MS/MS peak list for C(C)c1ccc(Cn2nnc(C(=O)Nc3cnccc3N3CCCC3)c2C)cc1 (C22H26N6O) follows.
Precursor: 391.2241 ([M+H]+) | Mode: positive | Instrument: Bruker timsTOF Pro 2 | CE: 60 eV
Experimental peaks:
TALL (over 30%): 119.0859	190.0985. MEDIUM (5 to 30%): 91.0545	93.0575	119.0609	120.0561	120.0684	121.0402	132.0562	148.0511	174.1034	176.1185.
